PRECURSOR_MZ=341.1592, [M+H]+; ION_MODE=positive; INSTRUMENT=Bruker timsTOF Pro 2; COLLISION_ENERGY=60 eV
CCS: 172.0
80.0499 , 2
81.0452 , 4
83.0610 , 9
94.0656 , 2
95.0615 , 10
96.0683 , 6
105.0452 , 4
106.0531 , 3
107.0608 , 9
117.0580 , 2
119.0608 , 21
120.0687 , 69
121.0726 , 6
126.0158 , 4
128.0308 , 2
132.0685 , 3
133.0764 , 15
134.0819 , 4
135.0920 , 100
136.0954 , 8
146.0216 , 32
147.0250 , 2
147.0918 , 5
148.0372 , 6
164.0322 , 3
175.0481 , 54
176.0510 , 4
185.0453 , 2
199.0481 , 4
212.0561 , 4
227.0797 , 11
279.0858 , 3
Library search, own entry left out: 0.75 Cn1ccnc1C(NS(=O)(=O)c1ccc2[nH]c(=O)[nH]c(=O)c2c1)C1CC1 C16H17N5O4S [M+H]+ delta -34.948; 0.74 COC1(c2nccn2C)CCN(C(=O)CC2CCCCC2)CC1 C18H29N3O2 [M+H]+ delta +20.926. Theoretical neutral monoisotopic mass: 340.1511. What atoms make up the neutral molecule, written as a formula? C16H19F3N4O. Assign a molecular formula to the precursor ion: C16H20F3N4O+. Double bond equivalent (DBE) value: 8. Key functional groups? methoxy, pyridine, piperidine, imidazole, trifluoromethyl. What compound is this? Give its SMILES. COC1(c2nccn2C)CCN(c2ccc(C(F)(F)F)cn2)CC1.
